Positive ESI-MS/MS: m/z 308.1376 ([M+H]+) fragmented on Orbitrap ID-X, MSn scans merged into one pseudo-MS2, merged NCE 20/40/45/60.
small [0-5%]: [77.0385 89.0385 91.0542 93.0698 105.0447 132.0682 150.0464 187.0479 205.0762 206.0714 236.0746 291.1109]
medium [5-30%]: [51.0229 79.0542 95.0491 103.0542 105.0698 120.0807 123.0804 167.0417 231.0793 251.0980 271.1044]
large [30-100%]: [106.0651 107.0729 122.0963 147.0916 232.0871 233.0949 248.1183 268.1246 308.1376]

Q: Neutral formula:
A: C16H16F3N3
Q: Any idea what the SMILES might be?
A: FC(F)(F)c1ccccc1N=C(N)Nc1cc(C)cc(C)c1
Q: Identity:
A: 1A-116
